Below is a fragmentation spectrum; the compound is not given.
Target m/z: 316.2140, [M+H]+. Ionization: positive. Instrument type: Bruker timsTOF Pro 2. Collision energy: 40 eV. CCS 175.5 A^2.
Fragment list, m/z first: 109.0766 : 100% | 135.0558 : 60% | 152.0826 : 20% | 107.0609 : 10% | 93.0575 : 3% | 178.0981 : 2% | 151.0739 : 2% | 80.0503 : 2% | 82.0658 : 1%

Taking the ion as [M+H]+, the neutral mass is 316.2140 - 1.0073 = 315.2067 Da.
A 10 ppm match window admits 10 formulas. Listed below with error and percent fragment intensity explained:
C14H26FN5O2 -1.0 ppm, 67%
C17H25N5O +2.6 ppm, 98%
C15H30N3O2P -2.7 ppm, 68%
C14H29N5OS -8.1 ppm, 67%
Fragment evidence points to C17H25N5O; deviation +2.6 ppm, 8 rings plus double bonds.
Formulas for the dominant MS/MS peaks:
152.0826 C7H10N3O+, loss of C10H16N2
135.0558 C7H7N2O+, loss of C10H19N3
109.0766 C6H9N2+, loss of C11H17N3O
107.0609 C6H7N2+, loss of C11H19N3O
Answer: C17H25N5O, Cc1nn(C(C)(C)C)cc1C(C)NC(=O)NCc1ccncc1
